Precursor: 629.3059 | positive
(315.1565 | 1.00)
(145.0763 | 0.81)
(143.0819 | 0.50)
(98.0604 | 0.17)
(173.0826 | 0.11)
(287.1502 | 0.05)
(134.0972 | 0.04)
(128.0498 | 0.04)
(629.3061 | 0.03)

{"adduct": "[2M+H]+", "formula": "C15H18N6O2", "precursor_ion": "C30H37N12O4+", "fragments": "315.1565 C15H19N6O2+; 173.0826 C9H9N4+; 145.0763 C9H9N2+; 143.0819 C6H11N2O2+; 98.0604 C5H8NO+", "groups": "amide, lactam, benzene ring", "smiles": "CC(NC(=O)C1CCCC(=O)N1)c1ccc(-c2nn[nH]n2)cc1", "instrument": "Bruker timsTOF Pro 2", "collision_energy": "20/40/60 eV combined", "ccs": "236.1"}
